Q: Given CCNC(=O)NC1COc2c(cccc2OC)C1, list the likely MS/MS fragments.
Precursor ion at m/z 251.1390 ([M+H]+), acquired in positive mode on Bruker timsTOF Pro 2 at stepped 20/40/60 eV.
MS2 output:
5-30%: 77.0390 [C6H5+]; 131.0501 [C9H7O+]; 135.0812 [C9H11O+]
above 30% of base peak: 103.0547 [C8H7+]; 137.0605 [C8H9O2+]; 163.0761 [C10H11O2+]; 180.1027 [C10H14NO2+]; 251.1397 [C13H19N2O3+]
